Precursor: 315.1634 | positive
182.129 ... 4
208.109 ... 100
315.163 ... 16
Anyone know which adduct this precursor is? [M+H]+. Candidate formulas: C14H20F2N4O2 (+2.2 ppm), C9H21ClF2N8 (+4.9 ppm), C9H18F4N8 (-9.3 ppm); 31 CHNOPSFCl formulas within 10 ppm. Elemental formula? C14H20F2N4O2. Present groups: urea; piperidine. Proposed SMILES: Cc1noc(CC2CCCN(C(=O)NC3CC(F)(F)C3)C2)n1. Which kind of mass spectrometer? Bruker timsTOF Pro 2. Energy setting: 20 eV. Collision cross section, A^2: 172.2.
